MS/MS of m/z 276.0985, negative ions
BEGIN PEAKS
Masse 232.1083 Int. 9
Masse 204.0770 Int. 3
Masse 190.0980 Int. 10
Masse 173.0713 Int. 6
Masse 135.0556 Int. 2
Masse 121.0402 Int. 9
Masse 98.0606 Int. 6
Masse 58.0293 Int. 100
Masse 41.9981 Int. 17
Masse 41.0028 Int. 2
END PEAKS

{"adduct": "[M-H]-", "formula": "C13H15N3O4", "precursor_ion": "C13H14N3O4-", "fragments": "232.1083 C12H14N3O2-, 190.0980 C10H12N3O-, 121.0402 C6H5N2O-, 58.0293 C2H4NO-, 41.9981 CNO-", "smiles": "CC(=O)NC1CCN(C(=O)c2ccc(C(=O)O)nc2)C1", "instrument": "Orbitrap ID-X", "collision_energy": "NCE 30%"}
